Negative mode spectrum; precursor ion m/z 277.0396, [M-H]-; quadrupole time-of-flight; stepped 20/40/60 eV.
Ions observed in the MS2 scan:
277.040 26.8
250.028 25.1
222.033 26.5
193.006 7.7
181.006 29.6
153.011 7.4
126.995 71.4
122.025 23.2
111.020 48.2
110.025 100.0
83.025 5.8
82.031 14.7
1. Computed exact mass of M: 278.0458
2. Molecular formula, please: C13H11ClN2O3
3. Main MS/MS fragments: 250.028 C12H9ClNO3-; 193.006 C10H6ClO2-; 181.006 C9H6ClO2-; 126.995 C6H4ClO-; 122.025 C6H4NO2-; 111.020 C4H3N2O2-; 110.025 C5H4NO2-; 82.031 C4H4NO-
4. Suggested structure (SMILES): O=C(Nc1cnoc1)C1COc2ccc(Cl)cc2C1
